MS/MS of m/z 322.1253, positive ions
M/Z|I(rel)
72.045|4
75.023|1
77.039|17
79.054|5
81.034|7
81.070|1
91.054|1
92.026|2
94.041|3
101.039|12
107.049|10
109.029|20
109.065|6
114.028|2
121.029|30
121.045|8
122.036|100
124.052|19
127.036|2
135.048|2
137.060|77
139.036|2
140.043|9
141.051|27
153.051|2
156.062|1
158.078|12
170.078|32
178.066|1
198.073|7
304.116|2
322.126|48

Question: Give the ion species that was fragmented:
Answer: [M+H]+
Question: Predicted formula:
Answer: C17H17F2NO3
Question: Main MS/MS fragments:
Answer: 170.078 C9H10F2N+, 137.060 C8H9O2+, 122.036 C7H6O2+
Question: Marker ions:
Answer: 77.039 = phenyl
Question: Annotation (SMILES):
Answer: COc1ccccc1OCC(=O)NCCc1cc(F)cc(F)c1
Question: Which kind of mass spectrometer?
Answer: Bruker timsTOF Pro 2
Question: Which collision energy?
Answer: stepped 20/40/60 eV
Question: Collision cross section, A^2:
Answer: 170.8
